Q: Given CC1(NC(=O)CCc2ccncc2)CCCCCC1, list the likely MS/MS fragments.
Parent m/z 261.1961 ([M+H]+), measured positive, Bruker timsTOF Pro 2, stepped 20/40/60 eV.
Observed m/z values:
261.1965 77 C16H25N2O+
151.0873 18 C8H11N2O+
106.0659 100 C7H8N+
93.0582 5 C6H7N+
79.0546 2 C6H7+
78.0342 3 C5H4N+
77.0389 5 C6H5+
69.0704 3 C5H9+
CCS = 172.5
